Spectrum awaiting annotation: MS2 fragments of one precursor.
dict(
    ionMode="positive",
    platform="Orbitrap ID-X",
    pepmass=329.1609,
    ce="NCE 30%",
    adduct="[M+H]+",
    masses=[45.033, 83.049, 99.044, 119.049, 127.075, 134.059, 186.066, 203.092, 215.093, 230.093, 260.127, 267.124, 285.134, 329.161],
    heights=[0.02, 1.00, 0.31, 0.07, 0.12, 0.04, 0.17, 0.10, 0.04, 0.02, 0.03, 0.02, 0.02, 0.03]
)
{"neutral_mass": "328.1535", "precursor_ion": "C17H21N4O3+", "formula": "C17H20N4O3", "rdbe": "10", "class": "Piperidines", "name": "8-{3-[(1H-1,2,4-TRIAZOL-1-YL)METHYL]BENZOYL}-1,4-DIOXA-8-AZASPIRO[4.5]DECANE", "smiles": "O=C(c1cccc(Cn2cncn2)c1)N1CCC2(CC1)OCCO2"}
